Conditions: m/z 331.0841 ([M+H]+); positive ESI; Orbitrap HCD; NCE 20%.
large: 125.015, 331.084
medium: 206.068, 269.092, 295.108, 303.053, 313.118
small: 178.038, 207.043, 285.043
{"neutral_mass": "330.0771", "precursor_ion": "C17H16ClN2O3+", "fragments": "303.053 C15H12ClN2O3+, 295.108 C17H15N2O3+, 269.092 C15H13N2O3+, 206.068 C10H10N2O3+, 125.015 C7H6Cl+", "neutral_losses": "C2H4 (ethylene) to 303.053, ClH (hydrogen chloride) to 295.108", "diagnostic_ions": "125.015 = chlorobenzyl", "formula": "C17H15ClN2O3", "rdbe": "11", "groups": "ester; benzene ring; pyridine; imidazole; aryl chloride", "smiles": "O(CC)C(=O)c1cn2cccc(OCc3ccc(Cl)cc3)c2n1"}
